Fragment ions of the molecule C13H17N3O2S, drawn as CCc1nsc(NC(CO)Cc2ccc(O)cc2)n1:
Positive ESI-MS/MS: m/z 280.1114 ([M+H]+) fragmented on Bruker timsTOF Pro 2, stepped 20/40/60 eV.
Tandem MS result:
Peak m/z,Relative,ion
75.0013,27,
77.0388,147,C6H5+
79.0547,28,C6H7+
88.0219,40,
107.0499,999,C7H7O+
121.0656,29,C8H9O+
130.0443,99,C4H8N3S+
262.1012,25,C13H16N3OS+
280.1117,355,C13H18N3O2S+
Ion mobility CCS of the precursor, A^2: 163.0
